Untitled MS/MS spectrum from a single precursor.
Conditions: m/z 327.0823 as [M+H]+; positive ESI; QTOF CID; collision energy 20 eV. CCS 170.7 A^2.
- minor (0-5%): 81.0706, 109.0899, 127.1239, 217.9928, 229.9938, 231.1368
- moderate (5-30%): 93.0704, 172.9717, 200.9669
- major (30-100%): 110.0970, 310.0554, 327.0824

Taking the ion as [M+H]+, the neutral mass is 327.0823 - 1.0073 = 326.0750 Da.
The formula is C13H19BrN4O (+2.5 ppm, RDBE 6).
Interpretation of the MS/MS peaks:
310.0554 C13H17BrN3O+, loss of ammonia (H3N)
200.9669 C6H6BrN2O+, loss of C7H14N2
172.9717 C5H6BrN2+, loss of C8H14N2O
127.1239 C7H15N2+, loss of C6H5BrN2O
110.0970 C7H12N+, loss of C6H8BrN3O
93.0704 C7H9+, loss of C6H11BrN4O
Here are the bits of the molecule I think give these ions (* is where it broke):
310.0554 *C1CN(C(=O)Cc2c(Br)cnn2C)CC12CCC2
200.9669 *C(=O)Cc1c(Br)cnn1C
172.9717 *Cc1c(Br)cnn1C
127.1239 *N1CC(N)C2(CCC2)C1
The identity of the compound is Cn1ncc(Br)c1CC(=O)N1CC(N)C2(CCC2)C1, formula C13H19BrN4O.
